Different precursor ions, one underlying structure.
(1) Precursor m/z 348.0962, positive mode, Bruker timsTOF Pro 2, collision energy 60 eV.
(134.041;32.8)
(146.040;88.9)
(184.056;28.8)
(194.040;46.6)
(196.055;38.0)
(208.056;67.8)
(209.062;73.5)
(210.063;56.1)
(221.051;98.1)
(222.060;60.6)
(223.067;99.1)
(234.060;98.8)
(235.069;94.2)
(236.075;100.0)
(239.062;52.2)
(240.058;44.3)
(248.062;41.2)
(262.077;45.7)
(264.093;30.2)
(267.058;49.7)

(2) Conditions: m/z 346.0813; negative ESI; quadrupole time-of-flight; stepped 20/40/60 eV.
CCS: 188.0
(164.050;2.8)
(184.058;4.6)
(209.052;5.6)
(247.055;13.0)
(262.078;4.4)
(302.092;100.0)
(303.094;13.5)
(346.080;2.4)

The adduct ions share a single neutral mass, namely 347.0889 from 348.0962 as [M+H]+, 347.0886 from 346.0813 as [M-H]-.
1. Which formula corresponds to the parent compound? C17H12F3N3O2
2. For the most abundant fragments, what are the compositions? from the [M-H]- precursor, 302.092 C16H11F3N3-, 262.078 C16H9FN3-
3. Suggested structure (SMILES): Cn1cc(C=Cc2cc(C(=O)O)c3ccc(F)cc3n2)c(C(F)F)n1
